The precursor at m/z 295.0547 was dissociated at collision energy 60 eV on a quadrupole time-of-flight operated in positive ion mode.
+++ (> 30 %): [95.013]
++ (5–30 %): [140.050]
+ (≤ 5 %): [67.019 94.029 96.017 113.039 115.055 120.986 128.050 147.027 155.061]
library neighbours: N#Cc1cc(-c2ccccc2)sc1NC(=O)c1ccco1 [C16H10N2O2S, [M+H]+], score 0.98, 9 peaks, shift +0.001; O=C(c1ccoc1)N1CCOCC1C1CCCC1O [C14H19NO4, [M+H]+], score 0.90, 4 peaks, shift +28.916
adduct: [M+H]+
candidate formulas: C16H10N2O2S (+3.8 ppm), C14H12FO4P (+5.8 ppm), C11H11ClN6S (+6.7 ppm); 65 CHNOPSFCl formulas within 10 ppm
formula: C16H10N2O2S
fragments: 95.013 C5H3O2+
rdbe: 13
smiles: N#Cc1cc(-c2ccccc2)sc1NC(=O)c1ccoc1
